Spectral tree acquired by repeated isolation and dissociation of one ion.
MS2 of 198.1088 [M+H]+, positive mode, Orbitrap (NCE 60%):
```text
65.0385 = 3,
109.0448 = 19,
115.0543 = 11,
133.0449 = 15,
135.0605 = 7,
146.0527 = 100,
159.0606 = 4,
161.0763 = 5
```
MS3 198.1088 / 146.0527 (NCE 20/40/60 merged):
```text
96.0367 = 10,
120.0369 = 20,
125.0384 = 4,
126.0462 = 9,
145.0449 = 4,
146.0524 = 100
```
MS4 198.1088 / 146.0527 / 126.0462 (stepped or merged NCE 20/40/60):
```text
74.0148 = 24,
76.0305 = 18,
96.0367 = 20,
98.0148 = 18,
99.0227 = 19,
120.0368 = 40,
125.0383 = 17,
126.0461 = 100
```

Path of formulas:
C11H14F2N+, minus CH7FN gives C10H7F+, minus FH gives C10H6+
1. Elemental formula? C11H13F2N
2. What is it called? Mofegiline
3. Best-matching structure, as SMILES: c1(CCC(=CF)CN)ccc(F)cc1
